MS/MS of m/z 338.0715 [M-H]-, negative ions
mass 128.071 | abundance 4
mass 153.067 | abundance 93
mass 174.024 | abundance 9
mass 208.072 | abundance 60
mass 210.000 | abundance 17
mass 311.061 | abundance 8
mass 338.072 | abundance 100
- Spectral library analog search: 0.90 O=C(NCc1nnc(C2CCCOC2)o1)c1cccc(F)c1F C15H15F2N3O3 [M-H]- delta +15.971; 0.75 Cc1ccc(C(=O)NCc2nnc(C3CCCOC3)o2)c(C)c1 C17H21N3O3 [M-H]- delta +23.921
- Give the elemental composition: C15H15ClFN3O3
- Precursor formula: C15H14ClFN3O3-
- What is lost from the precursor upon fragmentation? CHN (hydrogen cyanide) to 311.061
- Any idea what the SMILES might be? O=C(NCc1nnc(C2CCCOC2)o1)c1ccc(F)cc1Cl
- Instrument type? Bruker timsTOF Pro 2
- Energy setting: stepped 20/40/60 eV
- Collision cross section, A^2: 180.7
